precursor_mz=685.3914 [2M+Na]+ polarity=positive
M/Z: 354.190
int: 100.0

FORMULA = C17H25N5O2
INSTRUMENT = Bruker timsTOF Pro 2
COLLISION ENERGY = 20/40/60 eV combined
CCS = 263.9
